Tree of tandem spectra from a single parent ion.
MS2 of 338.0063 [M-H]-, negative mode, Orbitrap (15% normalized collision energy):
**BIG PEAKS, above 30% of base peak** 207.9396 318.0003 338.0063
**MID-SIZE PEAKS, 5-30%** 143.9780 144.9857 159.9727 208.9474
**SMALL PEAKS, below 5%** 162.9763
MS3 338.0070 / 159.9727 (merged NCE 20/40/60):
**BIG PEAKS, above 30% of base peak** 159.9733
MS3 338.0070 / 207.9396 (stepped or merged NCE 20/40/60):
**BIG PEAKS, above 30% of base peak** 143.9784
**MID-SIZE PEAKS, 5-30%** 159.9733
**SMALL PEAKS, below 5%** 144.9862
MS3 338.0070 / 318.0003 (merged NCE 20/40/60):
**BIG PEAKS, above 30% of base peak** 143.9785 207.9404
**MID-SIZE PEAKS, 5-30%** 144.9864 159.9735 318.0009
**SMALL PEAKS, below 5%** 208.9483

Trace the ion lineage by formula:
C12H11ClF2NO4S-, minus FH gives C12H10ClFNO4S-
{"formula": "C12H12ClF2NO4S", "smiles": "O=C(NS(=O)(=O)c1c(Cl)ccc(F)c1F)C1CCCCO1"}
